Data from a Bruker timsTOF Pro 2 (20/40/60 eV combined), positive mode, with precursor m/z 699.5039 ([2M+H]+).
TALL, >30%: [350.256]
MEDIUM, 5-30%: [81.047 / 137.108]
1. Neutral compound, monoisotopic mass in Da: 349.2478
2. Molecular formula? C18H31N5O2
3. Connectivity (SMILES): COC1CNC(C(=O)N2CCN(Cc3cnn(C(C)(C)C)c3)CC2)C1
